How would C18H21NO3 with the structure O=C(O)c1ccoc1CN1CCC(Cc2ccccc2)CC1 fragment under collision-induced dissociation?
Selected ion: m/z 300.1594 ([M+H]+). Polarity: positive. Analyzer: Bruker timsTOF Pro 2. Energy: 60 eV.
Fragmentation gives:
abundant [30-100%]: 97.029	125.024 | less abundant [5-30%]: 81.035	91.055 | low abundance [0-5%]: 82.067	109.029	123.009	176.144
